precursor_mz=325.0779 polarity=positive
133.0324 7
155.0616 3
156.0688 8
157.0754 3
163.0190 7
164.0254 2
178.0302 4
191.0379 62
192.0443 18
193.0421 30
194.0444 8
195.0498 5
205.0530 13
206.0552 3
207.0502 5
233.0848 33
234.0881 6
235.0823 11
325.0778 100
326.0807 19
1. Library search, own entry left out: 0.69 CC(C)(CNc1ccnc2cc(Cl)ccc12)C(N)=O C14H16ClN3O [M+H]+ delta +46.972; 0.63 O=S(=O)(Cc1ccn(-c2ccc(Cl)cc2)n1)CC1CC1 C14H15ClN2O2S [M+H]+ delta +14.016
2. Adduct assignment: [M+H]+
3. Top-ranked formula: C15H17ClN2O2S
4. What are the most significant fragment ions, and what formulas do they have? 233.0848 C13H14ClN2+; 205.0530 C11H10ClN2+; 191.0379 C10H8ClN2+
5. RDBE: 8
6. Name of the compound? 3-{[(6-chloroquinolin-4-yl)(methyl)amino]methyl}-1lambda6-thiolane-1,1-dione
7. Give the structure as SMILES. CN(CC1CCS(=O)(=O)C1)c1ccnc2ccc(Cl)cc12
8. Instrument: Bruker timsTOF Pro 2
9. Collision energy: 20/40/60 eV combined
10. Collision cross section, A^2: 171.2
